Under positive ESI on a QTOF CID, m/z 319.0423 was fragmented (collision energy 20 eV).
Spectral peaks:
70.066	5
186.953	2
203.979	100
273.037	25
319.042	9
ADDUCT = [M+H]+
FORMULA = C11H14N2O5S2
PRECURSOR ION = C11H15N2O5S2+
FRAGMENTS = 273.037 C10H13N2O3S2+; 203.979 C6H6NO3S2+; 70.066 C4H8N+
NEUTRAL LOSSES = CH2O2 (formic acid (or H2O + CO)) to 273.037
SMILES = Cc1sc(C(=O)N2CCCC2C(=O)O)cc1S(N)(=O)=O
